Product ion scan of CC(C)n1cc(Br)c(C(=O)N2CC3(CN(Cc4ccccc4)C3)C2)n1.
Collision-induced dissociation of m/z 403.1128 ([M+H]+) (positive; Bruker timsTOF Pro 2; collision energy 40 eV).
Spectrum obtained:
# +++ >30%
91.055
# ++ 5-30%
214.982 172.935
CCS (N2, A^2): 202.8
